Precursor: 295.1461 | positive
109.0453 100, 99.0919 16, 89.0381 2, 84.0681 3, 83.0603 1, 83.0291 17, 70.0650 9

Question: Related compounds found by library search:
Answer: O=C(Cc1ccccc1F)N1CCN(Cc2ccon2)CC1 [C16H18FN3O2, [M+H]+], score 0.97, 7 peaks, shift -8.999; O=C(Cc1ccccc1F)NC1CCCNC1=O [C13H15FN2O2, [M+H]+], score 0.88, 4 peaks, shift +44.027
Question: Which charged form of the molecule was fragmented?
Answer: [M+H]+
Question: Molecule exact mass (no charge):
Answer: 294.1380
Question: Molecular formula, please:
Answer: C15H19FN2O3
Question: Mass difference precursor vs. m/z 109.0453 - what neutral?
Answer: C8H14N2O3
Question: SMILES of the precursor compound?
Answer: O=C(O)CCN1CCN(C(=O)Cc2ccccc2F)CC1
Question: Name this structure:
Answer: 3-{4-[2-(2-fluorophenyl)acetyl]piperazin-1-yl}propanoic acid
Question: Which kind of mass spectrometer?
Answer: Bruker timsTOF Pro 2
Question: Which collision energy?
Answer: 60 eV
Question: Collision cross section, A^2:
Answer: 167.7
